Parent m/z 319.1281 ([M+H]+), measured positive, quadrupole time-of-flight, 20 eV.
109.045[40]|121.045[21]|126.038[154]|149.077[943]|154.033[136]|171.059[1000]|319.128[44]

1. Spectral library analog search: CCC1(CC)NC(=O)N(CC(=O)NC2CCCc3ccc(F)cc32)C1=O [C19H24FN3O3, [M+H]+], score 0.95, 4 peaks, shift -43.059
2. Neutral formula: C17H19FN2OS
3. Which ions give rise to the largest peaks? 171.059 C7H11N2OS+; 154.033 C7H8NOS+; 149.077 C10H10F+; 126.038 C6H8NS+; 109.045 C7H6F+
4. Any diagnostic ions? 109.045 = fluorobenzyl
5. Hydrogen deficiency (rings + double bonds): 9
6. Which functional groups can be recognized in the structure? amide; benzene ring; thiazole; aryl fluoride
7. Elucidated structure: CCc1nc(CC(=O)NC2(c3ccccc3F)CCC2)cs1
